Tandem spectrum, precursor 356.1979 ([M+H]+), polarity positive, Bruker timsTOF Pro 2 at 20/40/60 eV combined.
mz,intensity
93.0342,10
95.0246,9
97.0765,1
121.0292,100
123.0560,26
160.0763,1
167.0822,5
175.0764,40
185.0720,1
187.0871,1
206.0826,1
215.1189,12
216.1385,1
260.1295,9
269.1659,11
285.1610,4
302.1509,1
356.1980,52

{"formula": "C20H25N3O3", "smiles": "CCn1cc(C2CN(C(=O)c3ccc(OCC4CC4)cc3)CCO2)cn1"}
